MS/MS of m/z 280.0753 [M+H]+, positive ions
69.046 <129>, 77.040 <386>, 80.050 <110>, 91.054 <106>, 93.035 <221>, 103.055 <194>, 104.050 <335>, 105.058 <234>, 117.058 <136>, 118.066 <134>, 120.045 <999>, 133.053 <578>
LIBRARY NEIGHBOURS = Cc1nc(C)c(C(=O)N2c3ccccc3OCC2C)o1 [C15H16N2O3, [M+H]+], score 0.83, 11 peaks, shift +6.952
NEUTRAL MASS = 279.0678
CANDIDATE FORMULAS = C12H13N3O3S (+0.9 ppm), C7H8F3N7O2 (-4.1 ppm), C10H18NO4PS (-5.0 ppm); 40 CHNOPSFCl formulas within 10 ppm
FORMULA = C12H13N3O3S
FRAGMENTS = 133.053 C8H7NO+; 120.045 C7H6NO+; 77.040 C6H5+
DIAGNOSTIC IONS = 77.040 = phenyl
SMILES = CC1CN(S(=O)(=O)c2cn[nH]c2)c2ccccc2O1
NAME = 2-methyl-4-(1H-pyrazole-4-sulfonyl)-3,4-dihydro-2H-1,4-benzoxazine
INSTRUMENT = Bruker timsTOF Pro 2
COLLISION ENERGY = 60 eV
CCS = 164.3
